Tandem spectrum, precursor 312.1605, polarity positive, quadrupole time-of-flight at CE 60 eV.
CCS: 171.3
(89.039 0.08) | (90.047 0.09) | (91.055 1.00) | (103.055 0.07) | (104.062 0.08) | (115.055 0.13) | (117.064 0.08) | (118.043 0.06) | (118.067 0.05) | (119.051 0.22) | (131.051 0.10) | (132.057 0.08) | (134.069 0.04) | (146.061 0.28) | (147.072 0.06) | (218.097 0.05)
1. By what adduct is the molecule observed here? [M+H]+
2. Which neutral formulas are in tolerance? C19H21NO3 (+3.5 ppm), C10H26N5O2PS (-4.0 ppm), C13H22N5O2P (+6.8 ppm); 27 CHNOPSFCl formulas within 10 ppm
3. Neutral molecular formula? C19H21NO3
4. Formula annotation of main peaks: 146.061 C9H8NO+, 132.057 C9H8O+, 131.051 C9H7O+, 119.051 C8H7O+, 115.055 C9H7+, 104.062 C8H8+, 91.055 C7H7+, 90.047 C7H6+
5. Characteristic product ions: 91.055 = benzyl/tropylium
6. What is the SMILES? COCc1ccccc1C(=O)N1CCc2cccc(OC)c2C1
